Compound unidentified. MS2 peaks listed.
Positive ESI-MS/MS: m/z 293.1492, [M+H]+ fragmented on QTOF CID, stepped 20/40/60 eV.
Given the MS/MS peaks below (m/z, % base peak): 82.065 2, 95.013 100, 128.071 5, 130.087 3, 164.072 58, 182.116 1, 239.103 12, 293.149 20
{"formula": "C15H20N2O4", "smiles": "O=C(O)CN(CC1CC1)C1CC(NC(=O)c2ccoc2)C1", "name": "2-[(cyclopropylmethyl)[3-(furan-3-amido)cyclobutyl]amino]acetic acid"}
